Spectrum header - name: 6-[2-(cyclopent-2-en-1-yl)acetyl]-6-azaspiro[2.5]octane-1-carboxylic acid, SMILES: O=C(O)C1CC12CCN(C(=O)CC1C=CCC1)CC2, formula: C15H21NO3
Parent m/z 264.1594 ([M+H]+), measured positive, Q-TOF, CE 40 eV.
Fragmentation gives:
77.039 (0.57) C6H5+
79.054 (0.25) C6H7+
81.070 (0.52) C6H9+
91.055 (0.69) C7H7+
93.071 (1.00) C7H9+
95.086 (0.15) C7H11+
103.055 (0.14) C8H7+
108.081 (0.25) C7H10N+
109.065 (0.69) C7H9O+
110.097 (0.34) C7H12N+
120.081 (0.17) C8H10N+
121.065 (0.50) C8H9O+
136.076 (0.83) C8H10NO+
138.092 (0.95) C8H12NO+
140.071 (0.15) C7H10NO2+
156.103 (0.14) C8H14NO2+
CCS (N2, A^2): 162.7
